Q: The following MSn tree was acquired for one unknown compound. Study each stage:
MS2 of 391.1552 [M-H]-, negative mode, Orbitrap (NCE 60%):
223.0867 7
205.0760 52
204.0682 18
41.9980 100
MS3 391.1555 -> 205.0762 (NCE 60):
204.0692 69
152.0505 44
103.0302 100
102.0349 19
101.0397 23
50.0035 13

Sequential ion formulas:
C25H19N4O- -(C11H10N2O)-> C14H9N2-
Formula:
C25H20N4O
Molecular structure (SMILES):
[nH]1cc(CCNC(=O)c2cc(-c3cccnc3)nc3ccccc23)c2ccccc12
